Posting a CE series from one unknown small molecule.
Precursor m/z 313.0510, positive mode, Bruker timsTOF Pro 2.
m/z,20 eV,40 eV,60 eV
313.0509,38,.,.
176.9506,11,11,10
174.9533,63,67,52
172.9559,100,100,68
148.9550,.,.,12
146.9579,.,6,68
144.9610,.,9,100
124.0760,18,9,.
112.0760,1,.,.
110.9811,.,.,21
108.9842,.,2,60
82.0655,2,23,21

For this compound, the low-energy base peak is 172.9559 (C7H3Cl2O+) and the high-energy base peak is 144.9610 (C6H3Cl2+).
{"adduct": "[M+H]+", "fragments": "172.9559 C7H3Cl2O+; 144.9610 C6H3Cl2+; 124.0760 C7H10NO+; 108.9842 C6H2Cl+; 82.0655 C5H8N+", "formula": "C14H14Cl2N2O2", "smiles": "Cc1noc(C)c1CCNC(=O)c1c(Cl)cccc1Cl"}
